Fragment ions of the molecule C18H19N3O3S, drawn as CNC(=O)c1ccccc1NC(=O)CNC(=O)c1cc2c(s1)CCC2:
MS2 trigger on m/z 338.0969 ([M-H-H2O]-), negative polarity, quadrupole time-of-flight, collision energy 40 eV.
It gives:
102.0342 → 27 "C7H4N-"
102.0369 → 11
116.0390 → 3 "C7H4N2-"
123.0273 → 100 "C7H7S-"
123.0325 → 14
144.0332 → 9 "C8H4N2O-"
159.0561 → 89 "C9H7N2O-"
199.0373 → 24
199.0435 → 7
214.0594 → 4
214.0640 → 7
281.0752 → 3 "C16H13N2OS-"
CCS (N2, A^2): 188.1
